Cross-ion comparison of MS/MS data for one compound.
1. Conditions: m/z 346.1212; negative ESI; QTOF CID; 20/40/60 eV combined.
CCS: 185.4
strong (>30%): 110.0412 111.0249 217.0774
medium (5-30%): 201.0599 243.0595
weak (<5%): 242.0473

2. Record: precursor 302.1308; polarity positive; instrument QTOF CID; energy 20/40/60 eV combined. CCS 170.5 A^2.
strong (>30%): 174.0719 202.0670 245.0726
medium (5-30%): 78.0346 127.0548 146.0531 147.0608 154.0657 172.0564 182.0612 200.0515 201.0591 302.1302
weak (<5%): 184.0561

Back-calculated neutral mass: 301.1230 from 346.1212 as [M+HCOO]-; 301.1235 from 302.1308 as [M+H]+.
Proposed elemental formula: C16H16FN3O2. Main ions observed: from the [M+H]+ precursor, 245.0726 C13H10FN2O2+, 202.0670 C12H9FNO+, 201.0591 C12H8FNO+, 174.0719 C11H9FN+, 172.0564 C11H7FN+. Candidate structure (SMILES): O=C(NCc1cccnc1Oc1cccc(F)c1)NC1CC1.
